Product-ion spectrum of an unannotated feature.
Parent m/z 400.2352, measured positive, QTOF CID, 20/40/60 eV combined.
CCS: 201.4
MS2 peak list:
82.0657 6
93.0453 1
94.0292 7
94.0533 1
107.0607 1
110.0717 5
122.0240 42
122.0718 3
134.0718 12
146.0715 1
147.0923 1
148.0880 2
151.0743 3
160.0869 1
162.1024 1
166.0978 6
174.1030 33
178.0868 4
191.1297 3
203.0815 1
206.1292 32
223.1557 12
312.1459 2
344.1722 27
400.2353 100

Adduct [M+H]+ -> M = 400.2352 - 1.0073 = 399.2279 Da
Elemental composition C21H29N5O3 (+2.2 ppm, RDBE 10), picked from 53 formulas within 10 ppm.
Key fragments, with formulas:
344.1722 C17H22N5O3+, loss of butene (C4H8)
223.1557 C11H19N4O+, loss of C10H11NO2
206.1292 C11H16N3O+, loss of C10H14N2O2
174.1030 C10H12N3+, loss of C11H18N2O3
122.0240 C6H4NO2+, loss of C15H26N4O
Pieces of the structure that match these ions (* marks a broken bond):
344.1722 *Oc1ncccc1C(=O)NCC1CC(OC)CN1c1cc(C)ncn1
223.1557 *NCC1CC(OC)CN1c1cc(C)ncn1
206.1292 *CC1CC(OC)CN1c1cc(C)ncn1
174.1030 *CC1CC(*)CN1c1cc(C)ncn1
Solution: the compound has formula C21H29N5O3 and SMILES COC1CC(CNC(=O)c2cccnc2OCC(C)C)N(c2cc(C)ncn2)C1.
